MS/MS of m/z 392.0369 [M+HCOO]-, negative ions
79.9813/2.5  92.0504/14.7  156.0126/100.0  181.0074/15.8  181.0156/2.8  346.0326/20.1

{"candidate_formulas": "C13H4F3N7O2 (+2.4 ppm), C15H13N3O3S2 (-3.3 ppm), C13H12F3N3OS2 (+3.8 ppm), C12H14NO9P (-5.5 ppm), C9H15F2N3O5S2 (-9.9 ppm); 113 CHNOPSFCl formulas within 10 ppm", "formula": "C15H13N3O3S2", "fragments": "346.0326 C15H12N3O3S2-; 156.0126 C6H6NO2S-", "neutral_losses": "CH2O2 (formic acid from the adduct) to 346.0326", "smiles": "NC(=O)CN(c1nc2ccccc2s1)S(=O)(=O)c1ccccc1", "instrument": "Bruker timsTOF Pro 2", "collision_energy": "20/40/60 eV combined", "ccs": "186.6"}
